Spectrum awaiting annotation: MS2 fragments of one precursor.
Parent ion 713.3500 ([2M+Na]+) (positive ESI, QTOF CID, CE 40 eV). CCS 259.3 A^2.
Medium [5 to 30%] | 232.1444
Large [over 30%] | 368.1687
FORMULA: C17H23N5O3
SMILES: COCc1nc(C2CCCCCN2C(=O)c2cc(C3CC3)[nH]n2)no1
NAME: 1-(5-cyclopropyl-1H-pyrazole-3-carbonyl)-2-[5-(methoxymethyl)-1,2,4-oxadiazol-3-yl]azepane
